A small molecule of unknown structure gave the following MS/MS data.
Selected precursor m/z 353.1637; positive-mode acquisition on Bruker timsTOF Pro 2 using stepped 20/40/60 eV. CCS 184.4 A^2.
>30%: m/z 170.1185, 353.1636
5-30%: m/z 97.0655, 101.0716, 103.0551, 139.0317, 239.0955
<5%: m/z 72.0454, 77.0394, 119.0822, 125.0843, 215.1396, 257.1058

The [M+H]+ assignment implies a neutral mass of 353.1637 - 1.0073 = 352.1564 Da.
59 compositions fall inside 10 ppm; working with C18H25ClN2O3 (+3.0 ppm; RDBE 7).
Fragment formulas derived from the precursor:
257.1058 C12H18ClN2O2+, loss of C6H8O
239.0955 C12H16ClN2O+, loss of C6H10O2
170.1185 C9H16NO2+, loss of C9H10ClNO
139.0317 C8H8Cl+, loss of C10H18N2O3
125.0843 C7H11NO+, loss of C11H15ClNO2
103.0551 C8H7+, loss of C10H19ClN2O3
101.0716 C4H9N2O+, loss of C14H17ClO2
97.0655 C6H9O+, loss of C12H17ClN2O2
Here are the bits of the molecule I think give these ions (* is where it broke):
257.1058 *OCCN(*)CC(=O)NC(C)c1ccccc1Cl
170.1185 *CN1CCOC2(CCOCC2)C1
139.0317 *C(C)c1ccccc1Cl
103.0551 *c1ccccc1C(*)C
Formula C18H25ClN2O3 - structure CC(NC(=O)CN1CCOC2(CCOCC2)C1)c1ccccc1Cl.
